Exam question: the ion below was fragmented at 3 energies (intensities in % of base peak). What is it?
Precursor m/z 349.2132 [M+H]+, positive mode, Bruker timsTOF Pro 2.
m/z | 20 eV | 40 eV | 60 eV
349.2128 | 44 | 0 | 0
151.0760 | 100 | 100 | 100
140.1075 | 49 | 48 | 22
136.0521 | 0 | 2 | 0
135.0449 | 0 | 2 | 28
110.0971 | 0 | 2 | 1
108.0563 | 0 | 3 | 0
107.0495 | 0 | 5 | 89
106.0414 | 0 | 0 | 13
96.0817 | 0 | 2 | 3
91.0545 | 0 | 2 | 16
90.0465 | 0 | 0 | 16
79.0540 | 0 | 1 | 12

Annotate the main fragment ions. 151.0760 C9H11O2+, 140.1075 C8H14NO+, 135.0449 C8H7O2+, 107.0495 C7H7O+, 106.0414 C7H6O+, 91.0545 C7H7+, 90.0465 C7H6+, 79.0540 C6H7+. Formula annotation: C19H28N2O4. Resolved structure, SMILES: COc1ccc(CN(C)C(=O)C(C)N2CC(O)(C3CC3)C2)cc1OC.
